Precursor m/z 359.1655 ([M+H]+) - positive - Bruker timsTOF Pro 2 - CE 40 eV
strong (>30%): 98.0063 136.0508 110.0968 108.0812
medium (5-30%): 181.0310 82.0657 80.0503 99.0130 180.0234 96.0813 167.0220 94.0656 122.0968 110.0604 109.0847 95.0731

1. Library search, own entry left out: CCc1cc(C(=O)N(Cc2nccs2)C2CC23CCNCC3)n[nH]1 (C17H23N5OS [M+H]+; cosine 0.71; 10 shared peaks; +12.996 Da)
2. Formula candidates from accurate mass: C17H22N6OS (+1.8 ppm), C16H33Cl2O2P (-3.6 ppm), C13H24F2N2O7 (+8.6 ppm); 72 CHNOPSFCl formulas within 10 ppm
3. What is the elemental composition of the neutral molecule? C17H22N6OS
4. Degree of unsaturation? 10
5. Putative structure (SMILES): C=CCn1cc(C(=O)N(Cc2nccs2)C2CC23CCNCC3)nn1
